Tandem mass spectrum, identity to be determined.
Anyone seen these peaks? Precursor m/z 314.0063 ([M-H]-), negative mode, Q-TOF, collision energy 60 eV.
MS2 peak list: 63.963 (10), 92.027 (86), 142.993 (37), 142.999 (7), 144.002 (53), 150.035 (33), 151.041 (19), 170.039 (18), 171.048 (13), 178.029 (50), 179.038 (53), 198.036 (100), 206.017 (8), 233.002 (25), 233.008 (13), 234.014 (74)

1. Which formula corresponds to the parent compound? C13H11ClFNO3S
2. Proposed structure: COc1cccc(S(=O)(=O)Nc2ccc(F)c(Cl)c2)c1
3. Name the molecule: N-(3-chloro-4-fluorophenyl)-3-methoxybenzene-1-sulfonamide
